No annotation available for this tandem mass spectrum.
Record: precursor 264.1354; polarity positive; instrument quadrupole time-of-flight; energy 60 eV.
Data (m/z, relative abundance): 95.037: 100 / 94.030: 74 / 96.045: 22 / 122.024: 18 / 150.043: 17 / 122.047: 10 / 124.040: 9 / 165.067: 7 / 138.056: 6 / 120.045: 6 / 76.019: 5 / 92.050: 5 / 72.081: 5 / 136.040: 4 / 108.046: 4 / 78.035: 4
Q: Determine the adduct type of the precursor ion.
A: [M+H]+
Q: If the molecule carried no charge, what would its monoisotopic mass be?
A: 263.1270
Q: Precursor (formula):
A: C13H18N3O3+
Q: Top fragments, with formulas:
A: 150.043 C7H6N2O2+; 122.024 C6H4NO2+; 96.045 C5H6NO+; 95.037 C5H5NO+; 94.030 C5H4NO+
Q: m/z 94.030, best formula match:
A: C5H4NO+
Q: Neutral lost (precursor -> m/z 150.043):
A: C6H12NO
Q: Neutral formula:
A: C13H17N3O3
Q: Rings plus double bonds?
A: 7
Q: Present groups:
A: amide, pyridine, pyrrolidine
Q: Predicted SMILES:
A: n1cc(O)cc(C(=O)NC(C)C(=O)N2CCCC2)c1
Q: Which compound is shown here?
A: 5-hydroxy-N-[(2S)-1-oxo-1-(pyrrolidin-1-yl)propan-2-yl]pyridine-3-carboxamide
